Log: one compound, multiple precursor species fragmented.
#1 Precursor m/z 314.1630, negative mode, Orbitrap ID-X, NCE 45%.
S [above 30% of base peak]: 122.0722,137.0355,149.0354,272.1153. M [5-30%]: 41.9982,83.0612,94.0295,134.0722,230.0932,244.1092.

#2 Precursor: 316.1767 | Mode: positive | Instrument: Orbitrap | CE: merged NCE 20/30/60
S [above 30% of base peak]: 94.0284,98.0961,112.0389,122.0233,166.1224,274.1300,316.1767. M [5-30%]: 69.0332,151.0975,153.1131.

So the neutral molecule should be 315.1703 from 314.1630 as [M-H]-; 315.1694 from 316.1767 as [M+H]+.
1. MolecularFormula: C16H21N5O2
2. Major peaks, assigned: from the [M-H]- precursor, 272.1153 C13H14N5O2-; 149.0354 C7H5N2O2-; 137.0355 C6H5N2O2-; 122.0722 C6H8N3-; 94.0295 C5H4NO-
3. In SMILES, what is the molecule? c1(O)cncc(C(=O)N2CCC(c3nncn3C(C)C)CC2)c1
4. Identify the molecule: 5-{4-[4-(propan-2-yl)-4H-1,2,4-triazol-3-yl]piperidine-1-carbonyl}pyridin-3-ol
